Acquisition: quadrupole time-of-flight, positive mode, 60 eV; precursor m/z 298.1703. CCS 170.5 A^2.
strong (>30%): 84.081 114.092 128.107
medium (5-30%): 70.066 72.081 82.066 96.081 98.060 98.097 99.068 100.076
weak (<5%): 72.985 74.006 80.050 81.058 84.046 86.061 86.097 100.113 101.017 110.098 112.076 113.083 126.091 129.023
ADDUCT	[M+H]+
CANDIDATE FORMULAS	C13H23N5OS (+2.3 ppm), C10H21F2N5O3 (+6.0 ppm), C10H27N5OS2 (-9.0 ppm), C13H20FN5O2 (+9.8 ppm), C17H25ClFN (-9.9 ppm); 19 CHNOPSFCl formulas within 10 ppm
FORMULA	C13H23N5OS
GROUPS	tertiary amine; thioether; morpholine
SMILES	CC1CN(CCSc2nnnn2C2CCCC2)CCO1
